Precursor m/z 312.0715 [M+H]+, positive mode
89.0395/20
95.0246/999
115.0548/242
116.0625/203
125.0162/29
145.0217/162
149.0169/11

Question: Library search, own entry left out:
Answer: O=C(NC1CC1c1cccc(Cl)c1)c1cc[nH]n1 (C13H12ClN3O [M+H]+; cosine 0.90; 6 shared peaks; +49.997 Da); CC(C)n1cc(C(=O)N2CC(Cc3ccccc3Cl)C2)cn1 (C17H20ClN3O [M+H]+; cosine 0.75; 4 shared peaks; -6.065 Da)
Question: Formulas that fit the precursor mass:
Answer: C16H16Cl2FN (-0.5 ppm), C14H12ClF2N3O (+1.7 ppm), C10H18Cl2F3NO2 (-7.9 ppm); 56 CHNOPSFCl formulas within 10 ppm
Question: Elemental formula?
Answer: C14H12ClF2N3O
Question: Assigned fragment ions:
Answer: 116.0625 C4H7FN3+; 115.0548 C9H7+; 95.0246 C4H3N2O+
Question: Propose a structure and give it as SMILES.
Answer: O=C(NC1CC1c1cccc(Cl)c1)c1ccn(C(F)F)n1
Question: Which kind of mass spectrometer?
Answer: Bruker timsTOF Pro 2
Question: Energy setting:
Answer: 60 eV
Question: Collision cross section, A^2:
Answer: 174.3
